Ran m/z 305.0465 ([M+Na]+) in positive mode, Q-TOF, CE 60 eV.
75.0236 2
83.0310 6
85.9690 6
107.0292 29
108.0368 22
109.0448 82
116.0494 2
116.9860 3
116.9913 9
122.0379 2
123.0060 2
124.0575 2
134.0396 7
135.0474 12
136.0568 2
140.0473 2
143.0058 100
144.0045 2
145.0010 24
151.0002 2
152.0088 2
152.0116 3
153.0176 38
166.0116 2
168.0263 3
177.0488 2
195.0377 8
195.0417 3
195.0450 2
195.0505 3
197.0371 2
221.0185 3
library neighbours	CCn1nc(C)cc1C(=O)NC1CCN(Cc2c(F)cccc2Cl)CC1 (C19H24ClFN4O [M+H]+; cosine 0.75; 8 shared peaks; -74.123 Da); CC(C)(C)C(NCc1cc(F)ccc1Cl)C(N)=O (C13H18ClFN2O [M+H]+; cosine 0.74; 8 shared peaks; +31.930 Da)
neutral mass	282.0571
formula	C13H12ClFN2O2
fragments	143.0058 C7H5ClF+; 109.0448 C7H6F+; 107.0292 C7H4F+
diagnostic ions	109.0448 = fluorobenzyl
smiles	c1(C(=O)N(C)Cc2c(F)cccc2Cl)cc(C)on1
